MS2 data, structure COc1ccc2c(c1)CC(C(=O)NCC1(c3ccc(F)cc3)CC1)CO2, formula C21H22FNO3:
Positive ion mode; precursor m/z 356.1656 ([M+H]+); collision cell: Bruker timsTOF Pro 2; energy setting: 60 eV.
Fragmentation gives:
# Dominant, >30%
103.0553,105.0711,109.0455 [C7H6F+],121.0474 [C8H6F+],135.0815
# Intermediate, 5-30%
77.0397,79.0555,91.0551,101.0395,107.0502,120.0577,134.0537 [C9H7F+],137.0641 [C8H8FN+],148.0524 [C9H8O2+],149.0768 [C10H10F+],163.0761
